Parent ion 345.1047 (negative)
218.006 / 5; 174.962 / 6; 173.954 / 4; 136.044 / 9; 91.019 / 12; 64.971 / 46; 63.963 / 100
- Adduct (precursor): [M-H]-
- Which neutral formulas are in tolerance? C15H23ClN2O3S (+0.5 ppm), C14H15FN8S (-1.3 ppm), C10H18ClF3N6O2 (-3.5 ppm), C11H25Cl2N4O2P (+8.0 ppm); 90 CHNOPSFCl formulas within 10 ppm
- Deduce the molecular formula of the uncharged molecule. C15H23ClN2O3S
- Assign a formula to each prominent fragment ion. 174.962 C6H4ClO2S-, 173.954 C6H3ClO2S-, 136.044 C4H10NO2S-, 64.971 HO2S-, 63.963 O2S-
- Canonical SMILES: CCN(CC)S(=O)(=O)c1cc(C(=O)NC(C)(C)C)ccc1Cl
- Which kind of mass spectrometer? Bruker timsTOF Pro 2
- CE: 60 eV
- CCS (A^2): 180.3
